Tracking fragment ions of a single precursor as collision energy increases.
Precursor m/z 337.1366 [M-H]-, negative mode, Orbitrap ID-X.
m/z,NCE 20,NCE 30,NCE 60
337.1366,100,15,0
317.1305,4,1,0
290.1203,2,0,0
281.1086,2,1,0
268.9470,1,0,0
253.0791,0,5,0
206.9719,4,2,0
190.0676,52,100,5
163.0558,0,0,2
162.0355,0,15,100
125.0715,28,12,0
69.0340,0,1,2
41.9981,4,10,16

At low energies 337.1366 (C17H19F2N2O3-) dominates the spectrum; 162.0355 (C9H5FNO-) does so at high energies.
{"fragments": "190.0676 C11H9FNO-, 162.0355 C9H5FNO-, 125.0715 C6H9N2O-, 41.9981 CNO-", "formula": "C17H20F2N2O3", "smiles": "NC(=O)C1(O)CCN(C(=O)C2(c3ccc(F)cc3F)CCC2)CC1"}
